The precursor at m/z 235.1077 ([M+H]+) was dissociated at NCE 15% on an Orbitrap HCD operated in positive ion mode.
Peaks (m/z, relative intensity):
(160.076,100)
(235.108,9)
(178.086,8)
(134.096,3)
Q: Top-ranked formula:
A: C12H14N2O3
Q: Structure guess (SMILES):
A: O=C(O)CNC(=O)N1CCc2ccccc2C1
Q: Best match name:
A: 2-[(1,2,3,4-tetrahydroisoquinoline-2-carbonyl)amino]acetic acid
